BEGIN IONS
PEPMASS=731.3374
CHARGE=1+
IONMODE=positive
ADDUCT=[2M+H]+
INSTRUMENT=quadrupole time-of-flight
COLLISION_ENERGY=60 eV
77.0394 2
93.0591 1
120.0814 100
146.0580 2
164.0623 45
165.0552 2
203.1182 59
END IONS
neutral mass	365.1652
formula	C20H20FN5O
precursor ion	C40H41F2N10O2+
fragments	203.1182 C12H15N2O+, 164.0623 C8H7FN3+
smiles	CC(Nc1ncnc2c(F)cccc12)c1ccc(NC(=O)NC2CC2)cc1
